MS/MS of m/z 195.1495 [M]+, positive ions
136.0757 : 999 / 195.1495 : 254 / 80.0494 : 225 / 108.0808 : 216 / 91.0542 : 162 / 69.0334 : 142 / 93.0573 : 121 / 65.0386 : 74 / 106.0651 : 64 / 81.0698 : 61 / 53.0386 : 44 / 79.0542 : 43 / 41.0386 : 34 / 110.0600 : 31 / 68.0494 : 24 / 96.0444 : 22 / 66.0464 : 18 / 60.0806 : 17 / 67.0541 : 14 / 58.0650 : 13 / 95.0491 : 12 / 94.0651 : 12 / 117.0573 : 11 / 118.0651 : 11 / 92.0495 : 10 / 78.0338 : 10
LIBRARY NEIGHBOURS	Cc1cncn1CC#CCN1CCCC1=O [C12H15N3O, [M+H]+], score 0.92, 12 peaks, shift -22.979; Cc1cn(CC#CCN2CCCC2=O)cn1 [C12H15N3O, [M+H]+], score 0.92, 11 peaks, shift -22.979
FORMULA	C11H19N2O+
FRAGMENTS	136.0757 C8H10NO+; 108.0808 C7H10N+; 106.0651 C7H8N+; 93.0573 C6H7N+; 91.0542 C7H7+; 80.0494 C5H6N+; 69.0334 C4H5O+; 65.0386 C5H5+
NAME	Oxotremorine M
SMILES	C[N+](C)(C)CC#CCN1CCCC1=O
INSTRUMENT	Orbitrap ID-X, MSn scans merged into one pseudo-MS2
COLLISION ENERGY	merged NCE 20/30/40/60
